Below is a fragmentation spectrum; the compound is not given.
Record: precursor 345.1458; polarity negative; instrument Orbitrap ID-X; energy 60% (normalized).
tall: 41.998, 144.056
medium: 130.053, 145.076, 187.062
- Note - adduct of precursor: [M-H]-
- Chemical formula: C19H18N6O
- SMILES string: Cn1c(CCNC(=O)c2cc(-c3ccccn3)n[nH]2)nc2ccccc21
